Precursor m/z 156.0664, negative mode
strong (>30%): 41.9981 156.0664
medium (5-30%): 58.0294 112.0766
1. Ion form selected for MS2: [M-H]-
2. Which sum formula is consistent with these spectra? C7H11NO3
3. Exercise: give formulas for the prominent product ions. 112.0766 C6H10NO-, 58.0294 C2H4NO-, 41.9981 CNO-
4. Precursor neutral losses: CO2 (carbon dioxide) to 112.0766
5. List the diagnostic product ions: 41.9981 = cyanate
6. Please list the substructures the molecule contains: carboxylic acid, lactam
7. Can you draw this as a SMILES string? C(C(=O)O)C1CCCC(=O)N1
8. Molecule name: 2-(6-oxopiperidin-2-yl)acetic acid
9. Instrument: Orbitrap ID-X
10. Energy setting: 20% (normalized)
